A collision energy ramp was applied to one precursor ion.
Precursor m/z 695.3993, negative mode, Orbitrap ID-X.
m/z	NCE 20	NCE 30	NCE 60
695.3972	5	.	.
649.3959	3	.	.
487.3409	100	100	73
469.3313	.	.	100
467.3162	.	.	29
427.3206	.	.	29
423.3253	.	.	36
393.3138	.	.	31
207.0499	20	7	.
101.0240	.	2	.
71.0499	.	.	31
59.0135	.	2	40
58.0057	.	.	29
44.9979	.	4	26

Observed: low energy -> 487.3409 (C30H47O5-) base peak; high energy -> 469.3313 (C30H45O4-) base peak.
What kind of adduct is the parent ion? [M+HCOO]-. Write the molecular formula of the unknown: C36H58O10. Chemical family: Prenol lipids / Terpene glycosides. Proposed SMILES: C12(C)CCC3(C(=O)OC4OC(CO)C(O)C(O)C4O)CCC(C)C(C)(O)C3C1=CCC1C3(C)CC(O)C(O)C(C)(C)C3CCC12C. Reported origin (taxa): Rubus ellipticus, Rosa laevigata, among others.
